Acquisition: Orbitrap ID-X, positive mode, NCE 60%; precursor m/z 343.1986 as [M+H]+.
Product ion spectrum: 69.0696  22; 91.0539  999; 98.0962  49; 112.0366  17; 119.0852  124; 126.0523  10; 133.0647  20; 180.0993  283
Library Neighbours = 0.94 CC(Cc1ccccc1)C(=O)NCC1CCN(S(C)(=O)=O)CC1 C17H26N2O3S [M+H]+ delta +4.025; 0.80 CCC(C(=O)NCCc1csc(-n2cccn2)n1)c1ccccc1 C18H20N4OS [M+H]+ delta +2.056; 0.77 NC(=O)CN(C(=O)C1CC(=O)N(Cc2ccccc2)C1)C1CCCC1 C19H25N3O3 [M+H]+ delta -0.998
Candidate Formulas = C15H32ClFN2OS (+1.6 ppm), C18H25F3N2O (-1.7 ppm), C13H31N2O6P (-1.9 ppm); 16 CHNOPSFCl formulas within 5 ppm
Formula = C18H25F3N2O
Groups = amide, tertiary amine, benzene ring, piperidine, trifluoromethyl
Smiles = c1(C(CC)C(=O)NCC2CCN(CC(F)(F)F)CC2)ccccc1
